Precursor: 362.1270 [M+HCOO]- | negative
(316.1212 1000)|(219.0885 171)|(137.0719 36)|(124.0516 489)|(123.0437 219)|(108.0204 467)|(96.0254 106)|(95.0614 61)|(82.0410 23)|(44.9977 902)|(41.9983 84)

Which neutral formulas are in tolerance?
C15H16FN5O2 (0.0 ppm), C9H24ClN5O3S (-0.1 ppm), C11H21F2NO7 (+0.6 ppm), C10H17ClFN9 (+2.7 ppm), C10H19F4N5S (-2.9 ppm); 20 CHNOPSFCl formulas within 5 ppm
So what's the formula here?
C15H16FN5O2
Exercise: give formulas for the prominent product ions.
316.1212 C15H15FN5O2-; 124.0516 C5H6N3O-; 108.0204 C4H2N3O-
Substructure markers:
41.9983 = cyanate
Structure, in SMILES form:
CC(=O)Nc1cnn(C2CCN(C(=O)c3ccncc3F)C2)c1
What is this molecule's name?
N-{1-[1-(3-fluoropyridine-4-carbonyl)pyrrolidin-3-yl]-1H-pyrazol-4-yl}acetamide
MS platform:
Orbitrap ID-X, MSn scans merged into one pseudo-MS2
Collision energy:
merged NCE 15/20/40/60
